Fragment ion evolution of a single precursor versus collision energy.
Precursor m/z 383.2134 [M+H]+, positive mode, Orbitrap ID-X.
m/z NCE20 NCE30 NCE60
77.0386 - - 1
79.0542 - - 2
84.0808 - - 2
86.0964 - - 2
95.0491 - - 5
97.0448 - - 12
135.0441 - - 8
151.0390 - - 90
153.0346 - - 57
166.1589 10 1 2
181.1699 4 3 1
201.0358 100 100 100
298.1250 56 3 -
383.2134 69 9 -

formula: C20H28F2N2O3
smiles: FC(F)Oc1cc2c(cc1CNC1CCC(N3CCCCC3)CC1)OCO2
